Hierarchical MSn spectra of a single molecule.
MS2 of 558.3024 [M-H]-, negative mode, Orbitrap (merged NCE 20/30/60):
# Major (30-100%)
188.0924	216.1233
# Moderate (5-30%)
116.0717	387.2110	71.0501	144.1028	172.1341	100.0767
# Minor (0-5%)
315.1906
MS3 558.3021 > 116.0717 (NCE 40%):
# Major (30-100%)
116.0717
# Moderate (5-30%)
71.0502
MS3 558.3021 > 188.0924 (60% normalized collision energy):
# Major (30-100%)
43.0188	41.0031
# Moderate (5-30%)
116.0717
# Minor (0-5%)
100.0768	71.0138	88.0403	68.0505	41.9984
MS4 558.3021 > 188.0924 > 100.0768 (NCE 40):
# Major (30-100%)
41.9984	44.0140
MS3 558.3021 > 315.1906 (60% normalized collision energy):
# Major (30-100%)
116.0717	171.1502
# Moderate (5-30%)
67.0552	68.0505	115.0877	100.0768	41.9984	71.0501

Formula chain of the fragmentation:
C26H44N3O10- -(C21H34N2O8)-> C5H10NO2-
C26H44N3O10- -(C18H30N2O6)-> C8H14NO4- -(C3H4O3)-> C5H10NO-
C26H44N3O10- -(C11H17NO5)-> C15H27N2O5-
What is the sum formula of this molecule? C26H45N3O10
Annotated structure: CC(O)C(=O)NC(C(=O)OC(C(=O)NC(C(=O)OC(C)C(=O)NC(C(=O)O)C(C)C)C(C)C)C(C)C)C(C)C
